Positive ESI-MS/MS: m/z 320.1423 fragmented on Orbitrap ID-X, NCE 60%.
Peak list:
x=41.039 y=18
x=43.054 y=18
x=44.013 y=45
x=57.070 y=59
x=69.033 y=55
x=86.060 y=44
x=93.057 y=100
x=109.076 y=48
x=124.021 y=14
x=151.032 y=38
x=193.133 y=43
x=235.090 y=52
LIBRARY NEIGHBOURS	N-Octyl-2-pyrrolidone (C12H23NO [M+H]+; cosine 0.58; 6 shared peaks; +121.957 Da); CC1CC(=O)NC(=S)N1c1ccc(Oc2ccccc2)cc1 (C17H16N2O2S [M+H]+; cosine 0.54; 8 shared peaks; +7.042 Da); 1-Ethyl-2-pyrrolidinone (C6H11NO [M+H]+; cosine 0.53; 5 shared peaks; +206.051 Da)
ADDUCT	[M+H]+
CANDIDATE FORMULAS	C16H21N3O2S (-1.3 ppm), C14H15F2N7 (-2.1 ppm), C24H17N (-3.4 ppm), C18H22ClNO2 (+3.5 ppm), C9H18FN9OS (+3.5 ppm); 23 CHNOPSFCl formulas within 5 ppm
FORMULA	C16H21N3O2S
PRECURSOR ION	C16H22N3O2S+
FRAGMENTS	235.090 C12H15N2OS+; 193.133 C11H17N2O+; 109.076 C6H9N2+; 93.057 C6H7N+; 86.060 C4H8NO+; 69.033 C4H5O+; 57.070 C4H9+; 44.013 CH2NO+
SMILES	CC(C)CC(=O)Nc1ccc(NC(=S)NC(=O)C2CC2)cc1
